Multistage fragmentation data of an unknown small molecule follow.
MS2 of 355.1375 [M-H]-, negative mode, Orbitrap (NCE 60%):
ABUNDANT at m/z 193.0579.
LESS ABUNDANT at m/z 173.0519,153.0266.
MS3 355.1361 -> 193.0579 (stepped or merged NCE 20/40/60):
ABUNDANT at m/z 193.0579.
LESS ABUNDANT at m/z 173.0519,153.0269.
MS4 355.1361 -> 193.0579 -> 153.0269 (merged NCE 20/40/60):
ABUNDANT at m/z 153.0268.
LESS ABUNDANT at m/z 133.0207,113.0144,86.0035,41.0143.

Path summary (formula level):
C19H17F2N4O- -(C9H10N2O)-> C10H7F2N2- -(C3H4)-> C7H3F2N2-
Composition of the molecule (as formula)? C19H18F2N4O
Inferred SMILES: N(C(=O)Nc1cc(C)nc2c(F)cc(F)cc12)c1ccc(N(C)C)cc1
